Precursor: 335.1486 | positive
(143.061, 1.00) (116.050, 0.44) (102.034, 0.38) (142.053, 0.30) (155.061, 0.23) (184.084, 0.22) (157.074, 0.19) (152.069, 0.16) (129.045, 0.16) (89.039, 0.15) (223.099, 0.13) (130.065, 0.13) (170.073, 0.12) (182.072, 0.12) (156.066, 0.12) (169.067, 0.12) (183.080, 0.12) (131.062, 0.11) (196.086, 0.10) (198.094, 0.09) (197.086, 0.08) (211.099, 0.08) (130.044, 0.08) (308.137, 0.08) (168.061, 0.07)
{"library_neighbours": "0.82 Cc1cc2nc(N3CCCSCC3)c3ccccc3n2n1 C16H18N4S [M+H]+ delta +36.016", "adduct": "[M+H]+", "formula": "C17H17F3N4", "fragments": "223.099 C13H11N4+; 183.080 C11H9N3+; 182.072 C11H8N3+; 170.073 C10H8N3+; 152.069 C6H9F3N+", "rdbe": "10", "name": "1-{2-methylpyrazolo[1,5-a]quinazolin-5-yl}-3-(trifluoromethyl)piperidine", "smiles": "Cc1cc2nc(N3CCCC(C(F)(F)F)C3)c3ccccc3n2n1", "instrument": "Bruker timsTOF Pro 2", "collision_energy": "60 eV", "ccs": "172.2"}
